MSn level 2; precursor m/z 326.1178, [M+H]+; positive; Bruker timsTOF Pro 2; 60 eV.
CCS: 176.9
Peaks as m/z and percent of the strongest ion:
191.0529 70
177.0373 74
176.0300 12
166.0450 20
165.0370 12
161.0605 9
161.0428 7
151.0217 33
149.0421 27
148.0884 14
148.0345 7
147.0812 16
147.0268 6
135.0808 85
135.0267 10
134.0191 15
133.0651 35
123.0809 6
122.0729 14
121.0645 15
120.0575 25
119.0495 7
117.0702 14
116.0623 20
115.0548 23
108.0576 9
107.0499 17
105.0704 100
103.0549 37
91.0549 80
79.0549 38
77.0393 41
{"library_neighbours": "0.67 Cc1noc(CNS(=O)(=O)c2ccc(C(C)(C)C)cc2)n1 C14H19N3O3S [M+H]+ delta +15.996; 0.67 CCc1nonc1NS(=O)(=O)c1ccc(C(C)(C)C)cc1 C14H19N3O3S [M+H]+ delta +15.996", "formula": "C14H19N3O4S", "smiles": "COc1cc(C(C)C)c(S(=O)(=O)Nc2nnc(C)o2)cc1C"}
